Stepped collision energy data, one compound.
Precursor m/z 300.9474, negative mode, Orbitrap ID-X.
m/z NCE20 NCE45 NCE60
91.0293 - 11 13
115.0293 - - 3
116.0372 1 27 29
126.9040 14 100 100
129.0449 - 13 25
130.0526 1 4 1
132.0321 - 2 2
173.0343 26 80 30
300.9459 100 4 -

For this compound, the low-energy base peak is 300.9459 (C9H6IN2O2-) and the high-energy base peak is 126.9040 (I-).
Adduct: [M-H]-
Fragments: 173.0343 C9H5N2O2-; 129.0449 C8H5N2-; 126.9040 I-; 116.0372 C7H4N2-
Formula: C9H7IN2O2
Smiles: COC(=O)c1cc2[nH]ncc2cc1I
